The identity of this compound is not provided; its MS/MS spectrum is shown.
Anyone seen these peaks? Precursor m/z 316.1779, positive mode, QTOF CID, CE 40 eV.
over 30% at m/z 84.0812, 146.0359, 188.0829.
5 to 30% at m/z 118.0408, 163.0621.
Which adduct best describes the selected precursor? [M+H]+
Provide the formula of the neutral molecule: C16H21N5O2
Which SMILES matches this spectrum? CC(C)n1ncc2cc(C(=O)NC3CCCCNC3=O)cnc21
